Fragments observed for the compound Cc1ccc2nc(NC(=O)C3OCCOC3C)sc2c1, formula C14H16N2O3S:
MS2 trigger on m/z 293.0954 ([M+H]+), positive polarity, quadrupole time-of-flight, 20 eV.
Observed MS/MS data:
mass: 101.0602 165.0487 191.0280 203.0648 221.0751 265.1010 293.0962
relative abundance: 16 52 11 4 5 33 100
label: [C5H9O2+] [C8H9N2S+] [C9H7N2OS+] [C11H11N2S+] [C11H13N2OS+] [C13H17N2O2S+] [C14H17N2O3S+]
